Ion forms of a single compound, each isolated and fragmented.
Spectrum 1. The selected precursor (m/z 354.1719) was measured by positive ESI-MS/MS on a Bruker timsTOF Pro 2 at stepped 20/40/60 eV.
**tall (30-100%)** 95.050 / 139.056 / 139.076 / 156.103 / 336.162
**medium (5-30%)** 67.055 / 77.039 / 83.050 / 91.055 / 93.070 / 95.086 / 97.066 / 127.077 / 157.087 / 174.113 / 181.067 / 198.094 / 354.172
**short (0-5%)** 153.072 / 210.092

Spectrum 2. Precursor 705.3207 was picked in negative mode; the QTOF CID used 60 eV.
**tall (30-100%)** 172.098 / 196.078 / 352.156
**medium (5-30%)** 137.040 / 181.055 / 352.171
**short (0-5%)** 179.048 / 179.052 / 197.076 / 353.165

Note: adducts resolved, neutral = 353.1646 from 354.1719 as [M+H]+, 353.1640 from 705.3207 as [2M-H]-.
1. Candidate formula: C18H24FNO5
2. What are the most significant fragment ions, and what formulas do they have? from the [2M-H]- precursor, 196.078 C10H11FNO2-; 181.055 C9H8FNO2-; 172.098 C8H14NO3-; 137.040 C8H6FO-
3. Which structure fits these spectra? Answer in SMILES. COc1ccc(CCC(=O)NCC(C(=O)O)C2CCOCC2)cc1F
